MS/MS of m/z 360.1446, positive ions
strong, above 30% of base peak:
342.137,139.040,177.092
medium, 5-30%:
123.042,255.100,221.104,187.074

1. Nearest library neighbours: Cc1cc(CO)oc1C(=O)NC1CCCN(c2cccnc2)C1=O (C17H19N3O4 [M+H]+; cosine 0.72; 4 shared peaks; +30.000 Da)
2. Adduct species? [M+H]+
3. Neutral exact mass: 359.1369
4. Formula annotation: C19H21NO6
5. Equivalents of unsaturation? 10
6. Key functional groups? carboxylic acid, amide, benzene ring, furan
7. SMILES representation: CCOc1cccc2c1OCC(C(=O)NCc1cc(C(=O)O)c(C)o1)C2
8. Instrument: Bruker timsTOF Pro 2
9. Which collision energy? 20 eV
10. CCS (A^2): 177.6
